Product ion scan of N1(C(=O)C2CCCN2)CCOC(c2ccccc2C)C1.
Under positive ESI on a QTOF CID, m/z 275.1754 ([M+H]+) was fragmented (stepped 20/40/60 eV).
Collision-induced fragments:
#m/z	Int.	annotation
68.0496	0.02	C4H6N+
70.0652	1.00	C4H8N+
115.0546	0.02	C9H7+
117.0699	0.03	C9H9+
133.0885	0.02	C9H11N+
178.1233	0.36	C11H16NO+
206.1183	0.09	C12H16NO2+
275.1760	0.47	C16H23N2O2+
